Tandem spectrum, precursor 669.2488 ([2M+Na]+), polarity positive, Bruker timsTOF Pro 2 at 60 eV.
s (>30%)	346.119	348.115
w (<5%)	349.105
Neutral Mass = 323.1288
Formula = C17H22ClNO3
